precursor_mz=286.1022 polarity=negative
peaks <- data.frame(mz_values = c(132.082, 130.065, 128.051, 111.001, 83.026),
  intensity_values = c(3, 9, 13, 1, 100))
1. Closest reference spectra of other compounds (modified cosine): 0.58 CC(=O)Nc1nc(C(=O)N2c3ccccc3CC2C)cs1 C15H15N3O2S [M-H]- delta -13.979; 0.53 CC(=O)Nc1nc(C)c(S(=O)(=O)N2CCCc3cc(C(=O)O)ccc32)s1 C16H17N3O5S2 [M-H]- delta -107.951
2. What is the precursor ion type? [M-H]-
3. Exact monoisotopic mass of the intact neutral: 287.1092
4. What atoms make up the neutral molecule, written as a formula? C15H17N3OS
5. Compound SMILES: N1(Cc2csc(NC(C)=O)n2)CCCc2ccccc21
6. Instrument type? Bruker timsTOF Pro 2
7. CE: 60 eV
8. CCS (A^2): 173.4
